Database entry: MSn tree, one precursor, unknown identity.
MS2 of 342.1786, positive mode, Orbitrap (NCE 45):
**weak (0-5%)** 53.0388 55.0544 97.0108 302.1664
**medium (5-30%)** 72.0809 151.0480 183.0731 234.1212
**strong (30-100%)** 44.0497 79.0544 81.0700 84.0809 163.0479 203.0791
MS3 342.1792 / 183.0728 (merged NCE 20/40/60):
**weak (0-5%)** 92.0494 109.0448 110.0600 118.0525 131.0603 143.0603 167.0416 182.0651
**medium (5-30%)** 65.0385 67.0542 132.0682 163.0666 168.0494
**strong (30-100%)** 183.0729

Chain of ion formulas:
C17H23F3N3O+, minus C8H14FNO gives C9H9F2N2+
Question: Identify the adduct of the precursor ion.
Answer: [M+H]+
Question: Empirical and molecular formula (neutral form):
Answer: C17H22F3N3O
Question: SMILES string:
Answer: C#CCCCCC(=O)N(C)CC1CCc2nc(C(F)(F)F)cn2C1
Question: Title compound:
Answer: N-methyl-N-{[2-(trifluoromethyl)-5H,6H,7H,8H-imidazo[1,2-a]pyridin-6-yl]methyl}hept-6-ynamide
